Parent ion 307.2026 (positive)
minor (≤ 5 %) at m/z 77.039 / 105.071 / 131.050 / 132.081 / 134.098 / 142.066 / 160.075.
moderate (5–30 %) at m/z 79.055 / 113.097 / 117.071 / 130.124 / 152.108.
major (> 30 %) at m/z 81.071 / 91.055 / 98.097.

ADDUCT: [M+H]+
NEUTRAL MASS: 306.1943
CANDIDATE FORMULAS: C17H26N2O3 (+3.2 ppm), C17H26F4 (-5.7 ppm), C17H29ClF2 (+8.9 ppm); 15 CHNOPSFCl formulas within 10 ppm
FORMULA: C17H26N2O3
DIAGNOSTIC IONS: 91.055 = benzyl/tropylium
GROUPS: alcohol; methoxy; urea; benzene ring
SMILES: COC1CCCCC1NC(=O)NC(CO)Cc1ccccc1
INSTRUMENT: Bruker timsTOF Pro 2
COLLISION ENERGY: 40 eV
CCS: 170.8
